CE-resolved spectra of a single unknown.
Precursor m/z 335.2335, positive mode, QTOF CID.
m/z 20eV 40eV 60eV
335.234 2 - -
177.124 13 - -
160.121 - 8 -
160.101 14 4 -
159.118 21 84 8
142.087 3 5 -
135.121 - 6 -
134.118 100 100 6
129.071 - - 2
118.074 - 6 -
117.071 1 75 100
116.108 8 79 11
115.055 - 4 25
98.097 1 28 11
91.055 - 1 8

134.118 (C6H16NO2+) rules the low-energy spectrum, and 117.071 (C9H9+) rules the high-energy one.
Which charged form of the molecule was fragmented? [M+H]+. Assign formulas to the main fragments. 177.124 C7H17N2O3+; 160.101 C10H12N2+; 159.118 C12H15+; 134.118 C6H16NO2+; 117.071 C9H9+; 116.108 C6H14NO+; 115.055 C9H7+; 98.097 C6H12N+. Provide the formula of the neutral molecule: C19H30N2O3. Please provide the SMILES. CC(O)CN(C(=O)NC1CCc2ccc(C(C)C)cc21)C(C)CO.
